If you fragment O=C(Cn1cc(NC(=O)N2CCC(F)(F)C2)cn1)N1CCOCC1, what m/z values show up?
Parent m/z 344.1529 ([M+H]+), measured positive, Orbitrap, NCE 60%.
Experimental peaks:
minor (<5%): m/z 56.0492 [C3H6N+], 68.0491 [C4H6N+], 114.0346 [C5H5FNO+]
moderate (5-30%): m/z 67.0287 [C3H3N2+], 70.0647 [C4H8N+], 86.0596 [C4H8NO+], 88.0553 [C4H7FN+], 88.0753 [C4H10NO+], 94.0396 [C4H4N3+], 95.0236 [C4H3N2O+], 108.0615 [C4H8F2N+], 128.0702 [C6H10NO2+], 134.0408 [C5H6F2NO+], 237.0984 [C10H13N4O3+]
major (>30%): m/z 100.0753 [C5H10NO+], 122.0345 [C5H4N3O+]
